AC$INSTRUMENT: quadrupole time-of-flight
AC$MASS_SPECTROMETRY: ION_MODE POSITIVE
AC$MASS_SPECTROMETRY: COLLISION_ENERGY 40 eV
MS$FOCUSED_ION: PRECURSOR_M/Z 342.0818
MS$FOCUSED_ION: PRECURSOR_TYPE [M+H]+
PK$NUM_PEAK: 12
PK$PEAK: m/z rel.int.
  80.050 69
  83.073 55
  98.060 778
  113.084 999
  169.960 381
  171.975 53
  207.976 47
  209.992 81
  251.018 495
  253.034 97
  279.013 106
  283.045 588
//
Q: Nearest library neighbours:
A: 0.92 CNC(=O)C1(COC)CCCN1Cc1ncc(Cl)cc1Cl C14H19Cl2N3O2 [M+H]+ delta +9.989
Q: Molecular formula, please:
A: C14H20BrN3O2
Q: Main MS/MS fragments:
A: 283.045 C12H16BrN2O+, 251.018 C11H12BrN2+, 169.960 C6H5BrN+, 113.084 C6H11NO+, 98.060 C5H8NO+
Q: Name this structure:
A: 1-[(5-bromopyridin-2-yl)methyl]-2-(methoxymethyl)-N-methylpyrrolidine-2-carboxamide
Q: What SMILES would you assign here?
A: C(OC)C1(C(=O)NC)CCCN1Cc1ccc(Br)cn1
